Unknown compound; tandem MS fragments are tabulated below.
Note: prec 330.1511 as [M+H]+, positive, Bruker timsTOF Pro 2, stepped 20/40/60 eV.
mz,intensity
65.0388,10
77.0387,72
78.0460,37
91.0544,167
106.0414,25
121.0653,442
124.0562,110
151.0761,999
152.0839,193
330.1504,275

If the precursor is [M+H]+, then M = 330.1511 - 1.0073 = 329.1438 Da.
10 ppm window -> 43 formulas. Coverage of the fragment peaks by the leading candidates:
C16H21F2NO4 -0.1 ppm, 100%
C19H20FNO3 +3.3 ppm, 100%
C19H23NO2S -3.4 ppm, 100%
C12H17F2N7O2 +8.0 ppm, 100%
C14H23N3O4S +8.8 ppm, 100%
Fragment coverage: C19H20FNO3 equals C16H21F2NO4. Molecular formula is C19H20FNO3 (+3.3 ppm, RDBE 10).
Annotated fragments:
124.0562 C7H7FN+, loss of C12H14O3
121.0653 C8H9O+, loss of C11H12FNO2; methoxybenzyl
91.0544 C7H7+, loss of C12H14FNO3; benzyl/tropylium
78.0460 C6H6+, loss of C13H15FNO3
77.0387 C6H5+, loss of C13H16FNO3; phenyl
Result: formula C19H20FNO3, SMILES COc1ccc(CC(=O)N2CCCc3ccc(F)cc32)c(OC)c1
